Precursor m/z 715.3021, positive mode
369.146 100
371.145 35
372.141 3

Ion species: [2M+Na]+. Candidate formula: C18H23ClN4O. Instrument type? Bruker timsTOF Pro 2. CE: 40 eV. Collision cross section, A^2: 256.4.
